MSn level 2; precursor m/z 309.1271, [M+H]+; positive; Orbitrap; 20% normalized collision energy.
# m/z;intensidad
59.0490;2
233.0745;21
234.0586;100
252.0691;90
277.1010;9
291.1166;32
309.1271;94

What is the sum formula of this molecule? C15H20N2O3S. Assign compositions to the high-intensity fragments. 291.1166 C15H19N2O2S+, 277.1010 C14H17N2O2S+, 234.0586 C12H12NO2S+, 233.0745 C12H13N2OS+. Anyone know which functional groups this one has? amide; methoxy; pyridine; thiophene. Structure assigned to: N-(2-METHOXYETHYL)-2-METHYL-4-OXO-5-PROPYL-4H,5H-THIENO[3,2-C]PYRIDINE-3-CARBOXAMIDE. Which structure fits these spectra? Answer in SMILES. CCCn1ccc2sc(C)c(C(=O)NCCOC)c2c1=O.
